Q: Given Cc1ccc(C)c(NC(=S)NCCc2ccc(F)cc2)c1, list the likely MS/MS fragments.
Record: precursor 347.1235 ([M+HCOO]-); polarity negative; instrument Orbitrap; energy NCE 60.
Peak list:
strong: 120.081
medium: 44.998 57.975 [CNS-] 145.076
